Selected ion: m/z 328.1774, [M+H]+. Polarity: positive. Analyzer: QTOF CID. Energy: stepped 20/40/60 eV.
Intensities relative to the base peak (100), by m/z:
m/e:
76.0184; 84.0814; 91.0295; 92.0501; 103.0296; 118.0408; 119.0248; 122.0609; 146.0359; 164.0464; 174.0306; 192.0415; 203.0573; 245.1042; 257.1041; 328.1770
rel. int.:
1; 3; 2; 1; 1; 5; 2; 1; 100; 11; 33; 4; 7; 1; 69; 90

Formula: C17H21N5O2
Smiles: c1nc(C(=O)N2CCCC(N3CCCC3)C2)cc2c(=O)[nH]cnc12
